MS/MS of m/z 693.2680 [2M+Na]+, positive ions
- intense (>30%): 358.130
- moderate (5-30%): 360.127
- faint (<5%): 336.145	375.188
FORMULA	C17H22ClN3O2
RDBE	8
INSTRUMENT	Bruker timsTOF Pro 2
COLLISION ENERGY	20/40/60 eV combined
CCS	269.5
